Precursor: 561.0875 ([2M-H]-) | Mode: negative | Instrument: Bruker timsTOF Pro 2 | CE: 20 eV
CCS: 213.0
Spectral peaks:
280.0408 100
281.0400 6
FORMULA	C11H11N3O4S
PRECURSOR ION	C22H21N6O8S2-
